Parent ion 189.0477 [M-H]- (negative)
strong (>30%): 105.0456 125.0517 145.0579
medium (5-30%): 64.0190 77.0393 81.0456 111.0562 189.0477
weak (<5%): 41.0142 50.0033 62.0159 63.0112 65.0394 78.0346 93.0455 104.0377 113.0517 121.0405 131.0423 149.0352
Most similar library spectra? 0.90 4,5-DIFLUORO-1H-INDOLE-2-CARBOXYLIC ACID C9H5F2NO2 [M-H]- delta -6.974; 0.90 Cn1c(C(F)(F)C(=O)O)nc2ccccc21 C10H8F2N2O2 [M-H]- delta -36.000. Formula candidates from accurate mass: C12H11Cl (+0.3 ppm), C7H8F2N2O2 (-2.1 ppm), C8H12FO2P (-4.8 ppm); 4 CHNOPSFCl formulas within 5 ppm. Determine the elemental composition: C7H8F2N2O2. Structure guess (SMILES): Cc1cc(C(F)F)n(CC(=O)O)n1. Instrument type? Orbitrap ID-X, MSn scans merged into one pseudo-MS2. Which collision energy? stepped or merged NCE 15/20/40/60.
